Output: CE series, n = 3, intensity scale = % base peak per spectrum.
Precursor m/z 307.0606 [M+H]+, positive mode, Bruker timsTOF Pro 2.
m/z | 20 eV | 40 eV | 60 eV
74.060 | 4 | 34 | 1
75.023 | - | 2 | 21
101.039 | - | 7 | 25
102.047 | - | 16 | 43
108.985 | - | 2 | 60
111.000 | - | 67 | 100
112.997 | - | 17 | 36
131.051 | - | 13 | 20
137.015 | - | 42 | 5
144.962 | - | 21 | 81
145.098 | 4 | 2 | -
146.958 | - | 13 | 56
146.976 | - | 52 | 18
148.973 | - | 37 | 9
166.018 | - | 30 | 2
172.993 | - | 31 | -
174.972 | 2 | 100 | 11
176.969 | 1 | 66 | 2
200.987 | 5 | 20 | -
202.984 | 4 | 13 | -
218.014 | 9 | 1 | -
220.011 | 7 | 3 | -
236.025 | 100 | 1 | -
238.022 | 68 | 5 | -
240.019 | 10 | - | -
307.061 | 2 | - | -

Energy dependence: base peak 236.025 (C9H12Cl2NO2+) at low CE -> 111.000 (C6H4Cl+) at high CE.
1. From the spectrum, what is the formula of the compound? C12H16Cl2N2O3
2. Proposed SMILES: CCNC(=O)NCC(O)COc1cccc(Cl)c1Cl
